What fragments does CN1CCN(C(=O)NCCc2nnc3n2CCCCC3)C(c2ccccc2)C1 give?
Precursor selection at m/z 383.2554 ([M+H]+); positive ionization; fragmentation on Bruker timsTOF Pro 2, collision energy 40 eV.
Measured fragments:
134.097 0.053 <C9H12N+>, 164.118 0.047 <C9H14N3+>, 177.140 0.124 <C11H17N2+>, 207.125 1.000 <C10H15N4O+>
Collision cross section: 189.0
